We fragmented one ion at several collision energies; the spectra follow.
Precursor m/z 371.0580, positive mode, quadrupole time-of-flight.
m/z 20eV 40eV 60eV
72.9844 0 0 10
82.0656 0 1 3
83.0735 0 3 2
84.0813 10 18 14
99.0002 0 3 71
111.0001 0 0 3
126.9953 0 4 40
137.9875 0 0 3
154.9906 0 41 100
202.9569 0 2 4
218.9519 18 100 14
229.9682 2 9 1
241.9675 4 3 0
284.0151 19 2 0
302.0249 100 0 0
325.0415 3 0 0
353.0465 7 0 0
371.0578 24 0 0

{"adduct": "[M+H]+", "formula": "C14H15ClN4O4S", "smiles": "O=C(O)c1ccc(Cl)cc1S(=O)(=O)N1CCCC(n2ccnn2)C1", "name": "4-chloro-2-{[3-(1H-1,2,3-triazol-1-yl)piperidin-1-yl]sulfonyl}benzoic acid"}
